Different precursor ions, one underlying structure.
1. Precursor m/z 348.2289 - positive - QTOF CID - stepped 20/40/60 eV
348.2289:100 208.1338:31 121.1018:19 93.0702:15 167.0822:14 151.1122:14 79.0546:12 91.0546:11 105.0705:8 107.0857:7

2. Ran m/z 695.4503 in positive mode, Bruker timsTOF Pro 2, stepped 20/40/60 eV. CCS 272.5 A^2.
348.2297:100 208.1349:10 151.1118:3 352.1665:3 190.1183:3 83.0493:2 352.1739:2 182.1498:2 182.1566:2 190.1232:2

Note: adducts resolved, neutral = 347.2216 from 348.2289 as [M+H]+; 347.2215 from 695.4503 as [2M+H]+.
- Top-ranked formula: C19H29N3O3
- Interpreted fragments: from the [M+H]+ precursor, 208.1338 C12H18NO2+, 167.0822 C8H11N2O2+, 151.1122 C10H15O+, 121.1018 C9H13+, 93.0702 C7H9+
- Structure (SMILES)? CCCc1ncc(CNC(=O)N2CC3(CCOCC3)C3CCCC32)o1
